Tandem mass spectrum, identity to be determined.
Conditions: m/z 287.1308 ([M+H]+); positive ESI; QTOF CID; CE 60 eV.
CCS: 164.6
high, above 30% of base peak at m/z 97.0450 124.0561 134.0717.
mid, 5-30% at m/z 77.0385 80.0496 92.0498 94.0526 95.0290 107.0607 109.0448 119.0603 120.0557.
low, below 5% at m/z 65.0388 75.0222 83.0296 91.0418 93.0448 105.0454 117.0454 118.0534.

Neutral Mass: 286.1230
Precursor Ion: C15H16FN4O+
Fragments: 134.0717 C7H8N3+, 124.0561 C7H7FN+, 97.0450 C6H6F+
Diagnostic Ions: 109.0448 = fluorobenzyl; 77.0385 = phenyl
Formula: C15H15FN4O
Rdbe: 10
Groups: amide, tertiary amine, benzene ring, pyrimidine, aryl fluoride
Smiles: NC(=O)C(c1ccc(F)cc1)N1CCc2cncnc2C1
